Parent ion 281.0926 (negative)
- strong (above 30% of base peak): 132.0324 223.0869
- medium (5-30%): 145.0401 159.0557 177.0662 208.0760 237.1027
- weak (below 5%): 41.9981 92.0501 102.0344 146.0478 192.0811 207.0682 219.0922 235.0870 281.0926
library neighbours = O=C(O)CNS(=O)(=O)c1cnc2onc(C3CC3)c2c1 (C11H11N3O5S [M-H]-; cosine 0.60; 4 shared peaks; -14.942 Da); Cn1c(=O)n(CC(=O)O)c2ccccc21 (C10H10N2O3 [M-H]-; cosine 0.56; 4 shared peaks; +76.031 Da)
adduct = [M-H]-
neutral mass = 282.1004
formula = C16H14N2O3
class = Indazoles
smiles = O=C(O)COc1nn(Cc2ccccc2)c2ccccc12
name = bendazac
instrument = Orbitrap ID-X
collision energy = 20% (normalized)
